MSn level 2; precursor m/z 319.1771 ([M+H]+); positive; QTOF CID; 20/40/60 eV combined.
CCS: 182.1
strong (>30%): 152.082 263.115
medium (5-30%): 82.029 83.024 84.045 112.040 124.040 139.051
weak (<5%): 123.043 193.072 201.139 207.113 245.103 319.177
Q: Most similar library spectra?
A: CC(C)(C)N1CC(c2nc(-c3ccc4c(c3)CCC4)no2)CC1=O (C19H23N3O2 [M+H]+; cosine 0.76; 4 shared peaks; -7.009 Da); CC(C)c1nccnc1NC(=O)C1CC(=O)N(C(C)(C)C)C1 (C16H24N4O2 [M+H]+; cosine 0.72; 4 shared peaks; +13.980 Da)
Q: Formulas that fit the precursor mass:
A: C8H24ClFN8O2 (+1.1 ppm), C16H22N4O3 (+2.0 ppm), C15H27ClN2O3 (-3.8 ppm), C14H19FN8 (-5.8 ppm), C9H19FN10O2 (+6.8 ppm); 23 CHNOPSFCl formulas within 10 ppm
Q: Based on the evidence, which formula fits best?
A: C16H22N4O3
Q: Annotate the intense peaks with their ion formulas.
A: 263.115 C12H15N4O3+; 152.082 C7H10N3O+; 139.051 C6H7N2O2+; 84.045 C4H6NO+; 83.024 C3H3N2O+; 82.029 C4H4NO+
Q: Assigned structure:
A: CCCc1nc(-c2noc(C3CC(=O)N(C(C)(C)C)C3)n2)co1
